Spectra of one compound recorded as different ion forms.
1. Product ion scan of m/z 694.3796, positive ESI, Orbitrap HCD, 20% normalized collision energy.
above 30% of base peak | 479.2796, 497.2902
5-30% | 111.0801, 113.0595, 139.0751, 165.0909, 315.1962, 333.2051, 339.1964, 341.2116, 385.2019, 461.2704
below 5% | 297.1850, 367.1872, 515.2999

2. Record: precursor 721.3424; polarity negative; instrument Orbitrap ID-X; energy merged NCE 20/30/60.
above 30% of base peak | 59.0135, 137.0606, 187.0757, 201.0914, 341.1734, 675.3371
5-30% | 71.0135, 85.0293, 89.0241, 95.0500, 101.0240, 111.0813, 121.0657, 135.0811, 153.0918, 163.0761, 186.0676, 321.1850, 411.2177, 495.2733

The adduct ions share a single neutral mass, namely 676.3458 from 694.3796 as [M+NH4]+, 676.3442 from 721.3424 as [M+HCOO]-.
{"formula": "C36H52O12", "fragments": "from the [M+NH4]+ precursor, 497.2902 C30H41O6+; 479.2796 C30H39O5+; 385.2019 C23H29O5+; 341.2116 C22H29O3+; 139.0751 C8H11O2+", "name": "Cucurbitacine I glucoside", "smiles": "CC(C)(O)C=CC(=O)C(C)(O)C1C(O)CC2(C)C3CC=C4C(C=C(OC5OC(CO)C(O)C(O)C5O)C(=O)C4(C)C)C3(C)C(=O)CC12C"}
